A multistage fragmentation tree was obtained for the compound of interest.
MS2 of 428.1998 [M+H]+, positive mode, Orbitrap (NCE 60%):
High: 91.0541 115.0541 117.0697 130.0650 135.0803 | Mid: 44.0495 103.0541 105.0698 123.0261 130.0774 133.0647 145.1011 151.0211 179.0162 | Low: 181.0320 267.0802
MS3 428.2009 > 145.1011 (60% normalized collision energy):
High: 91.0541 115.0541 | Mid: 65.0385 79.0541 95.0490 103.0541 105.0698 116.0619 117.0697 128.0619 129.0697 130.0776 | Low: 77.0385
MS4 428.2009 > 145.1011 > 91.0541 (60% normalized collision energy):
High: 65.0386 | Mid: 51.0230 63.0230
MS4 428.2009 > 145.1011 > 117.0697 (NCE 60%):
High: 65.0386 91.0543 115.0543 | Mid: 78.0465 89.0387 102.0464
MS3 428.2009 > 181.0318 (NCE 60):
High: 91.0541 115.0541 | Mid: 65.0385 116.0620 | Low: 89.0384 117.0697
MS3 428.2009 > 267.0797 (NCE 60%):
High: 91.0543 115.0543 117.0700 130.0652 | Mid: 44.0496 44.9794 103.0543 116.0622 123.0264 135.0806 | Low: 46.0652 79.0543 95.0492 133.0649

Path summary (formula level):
C23H30N3O3S+ -(C12H17N3O3S)-> C11H13+ -(C4H6)-> C7H7+
C23H30N3O3S+ -(C12H17N3O3S)-> C11H13+ -(C2H4)-> C9H9+
C23H30N3O3S+ -(C14H21N3O)-> C9H9O2S+
C23H30N3O3S+ -(C11H15N)-> C12H15N2O3S+
formula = C23H29N3O3S
smiles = O=S(=O)(c1cccc2c1CCN(C(=O)NCC1(Cc3ccccc3)CC1)C2)N(C)C
